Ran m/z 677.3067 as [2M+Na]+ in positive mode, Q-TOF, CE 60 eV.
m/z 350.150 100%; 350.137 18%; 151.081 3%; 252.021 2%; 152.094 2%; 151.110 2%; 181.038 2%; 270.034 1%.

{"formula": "C18H21N3O3", "precursor_ion": "C36H42N6NaO6+", "groups": "amide, methoxy, benzene ring, pyrazole", "smiles": "COc1ccc2c(c1)CCN2C(=O)c1cn(C)nc1C1CCOC1"}
